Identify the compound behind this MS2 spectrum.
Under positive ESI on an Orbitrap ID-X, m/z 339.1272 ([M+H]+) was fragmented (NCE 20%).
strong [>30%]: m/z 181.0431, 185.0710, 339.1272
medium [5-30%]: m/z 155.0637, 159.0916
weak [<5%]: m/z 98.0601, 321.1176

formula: C18H18N4OS
smiles: O=C(Nc1nc2c(s1)CCCC2)c1cccn1Cc1ccncc1
name: 1-[(pyridin-4-yl)methyl]-N-(4,5,6,7-tetrahydro-1,3-benzothiazol-2-yl)-1H-pyrrole-2-carboxamide
